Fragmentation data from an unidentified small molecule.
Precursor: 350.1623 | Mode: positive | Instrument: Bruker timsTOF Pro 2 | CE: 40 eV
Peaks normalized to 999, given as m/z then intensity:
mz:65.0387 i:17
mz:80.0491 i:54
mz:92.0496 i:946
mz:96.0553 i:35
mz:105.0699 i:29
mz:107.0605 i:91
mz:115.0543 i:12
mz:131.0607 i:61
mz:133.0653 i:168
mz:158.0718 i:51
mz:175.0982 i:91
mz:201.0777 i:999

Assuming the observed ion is [M+H]+, M is 350.1623 - 1.0073 = 349.1550 Da.
Formula: C19H19N5O2, +3.3 ppm, RDBE 13 (one of 51 candidates at 10 ppm).
Proposed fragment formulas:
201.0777 C10H9N4O+, loss of C9H11NO
175.0982 C9H11N4+, loss of C10H9NO2
158.0718 C9H8N3+, loss of C10H12N2O2
133.0653 C9H9O+, loss of C10H11N5O
131.0607 C8H7N2+, loss of C11H13N3O2
92.0496 C6H6N+, loss of C13H14N4O2
80.0491 C5H6N+, loss of C14H14N4O2
Substructure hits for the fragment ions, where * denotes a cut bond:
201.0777 *C(=O)Nc1ccnn1Cc1ccccn1
175.0982 *Nc1ccnn1Cc1ccccn1
158.0718 *c1ccnn1Cc1ccccn1
133.0653 *C1c2ccccc2CC1O
The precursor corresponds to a C19H19N5O2 species with structure O=C(Nc1ccnn1Cc1ccccn1)NC1c2ccccc2CC1O.
